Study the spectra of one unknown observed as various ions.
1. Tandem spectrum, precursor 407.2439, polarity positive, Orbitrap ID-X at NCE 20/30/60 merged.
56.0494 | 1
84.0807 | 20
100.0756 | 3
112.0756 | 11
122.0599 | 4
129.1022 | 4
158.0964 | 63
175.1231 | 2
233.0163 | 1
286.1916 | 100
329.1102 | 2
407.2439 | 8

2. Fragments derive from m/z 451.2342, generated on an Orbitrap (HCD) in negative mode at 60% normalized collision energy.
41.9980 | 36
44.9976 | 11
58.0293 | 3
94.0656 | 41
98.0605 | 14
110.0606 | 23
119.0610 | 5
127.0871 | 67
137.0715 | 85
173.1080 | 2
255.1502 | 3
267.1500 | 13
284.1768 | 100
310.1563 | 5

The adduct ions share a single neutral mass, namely 406.2366 from 407.2439 as [M+H]+; 406.2360 from 451.2342 as [M+HCOO]-.
Which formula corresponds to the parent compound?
C24H30N4O2
Which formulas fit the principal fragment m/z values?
from the [M+H]+ precursor, 286.1916 C17H24N3O+; 158.0964 C11H12N+; 129.1022 C6H13N2O+; 112.0756 C6H10NO+; 84.0807 C5H10N+
Identified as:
1-(3,5-DIMETHYL-1H-PYRROLE-2-CARBONYL)-N-[2-(5-METHYL-1H-INDOL-3-YL)ETHYL]PIPERIDINE-3-CARBOXAMIDE
Output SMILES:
Cc1ccc2[nH]cc(CCNC(=O)C3CCCN(C(=O)c4[nH]c(C)cc4C)C3)c2c1
